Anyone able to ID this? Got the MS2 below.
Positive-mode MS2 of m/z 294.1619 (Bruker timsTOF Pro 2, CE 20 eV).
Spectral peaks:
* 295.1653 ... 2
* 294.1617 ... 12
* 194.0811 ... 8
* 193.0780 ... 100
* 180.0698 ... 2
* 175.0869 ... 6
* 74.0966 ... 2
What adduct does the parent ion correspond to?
[M+H]+
If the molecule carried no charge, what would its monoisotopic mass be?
293.1540
Which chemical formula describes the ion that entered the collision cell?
C15H21FN3O2+
Label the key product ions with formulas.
193.0780 C10H10FN2O+, 175.0869 C10H11N2O+
Looking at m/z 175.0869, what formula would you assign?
C10H11N2O+
Neutral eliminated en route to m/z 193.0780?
C5H11NO
Formula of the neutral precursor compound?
C15H20FN3O2
How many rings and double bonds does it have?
7
Detected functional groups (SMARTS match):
amide, lactam, aniline nitrogen, benzene ring, aryl fluoride
Top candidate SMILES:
CCC(C)NC(=O)CNc1cc2c(cc1F)NC(=O)CC2
